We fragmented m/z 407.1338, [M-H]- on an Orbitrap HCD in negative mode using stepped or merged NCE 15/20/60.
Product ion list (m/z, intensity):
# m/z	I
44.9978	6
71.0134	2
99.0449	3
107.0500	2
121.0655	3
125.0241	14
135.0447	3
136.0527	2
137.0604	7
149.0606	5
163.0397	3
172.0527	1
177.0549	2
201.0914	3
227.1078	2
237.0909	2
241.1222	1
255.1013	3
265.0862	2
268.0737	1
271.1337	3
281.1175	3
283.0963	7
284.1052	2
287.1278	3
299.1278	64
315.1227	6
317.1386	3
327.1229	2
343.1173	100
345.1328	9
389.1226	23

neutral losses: H2O (water) to 389.1226
formula: C20H24O9
name: Eurycomanone
smiles: C=C1C(O)C2(O)OCC34C(CC5C(C)=CC(=O)C(O)C5(C)C23)OC(=O)C(O)C14O
reported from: Eurycoma longifolia
